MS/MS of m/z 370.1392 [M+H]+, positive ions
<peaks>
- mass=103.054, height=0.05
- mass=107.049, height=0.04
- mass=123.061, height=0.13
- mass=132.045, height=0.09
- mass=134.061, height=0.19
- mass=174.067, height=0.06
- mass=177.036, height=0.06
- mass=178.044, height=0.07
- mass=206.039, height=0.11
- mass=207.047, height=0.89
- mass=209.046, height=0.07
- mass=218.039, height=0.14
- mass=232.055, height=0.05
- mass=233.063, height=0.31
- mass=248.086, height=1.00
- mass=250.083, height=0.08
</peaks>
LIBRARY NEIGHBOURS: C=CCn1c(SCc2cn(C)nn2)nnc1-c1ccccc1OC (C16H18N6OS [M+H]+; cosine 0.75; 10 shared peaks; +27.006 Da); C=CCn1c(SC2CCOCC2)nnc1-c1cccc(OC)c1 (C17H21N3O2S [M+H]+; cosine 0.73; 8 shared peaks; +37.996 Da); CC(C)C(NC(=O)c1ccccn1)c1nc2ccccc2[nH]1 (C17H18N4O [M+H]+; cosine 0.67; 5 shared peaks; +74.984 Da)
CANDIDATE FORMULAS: C15H15F4N7 (-1.6 ppm), C20H20FN3OS (+2.2 ppm), C20H23N3S2 (-3.8 ppm), C15H20F5N3S (+5.7 ppm), C10H24ClN9S2 (+9.4 ppm); 92 CHNOPSFCl formulas within 10 ppm
FORMULA: C20H20FN3OS
SMILES: C=CCn1c(SC(C)c2ccc(F)cc2)nnc1-c1ccccc1OC
INSTRUMENT: Bruker timsTOF Pro 2
COLLISION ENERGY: 40 eV
CCS: 183.0
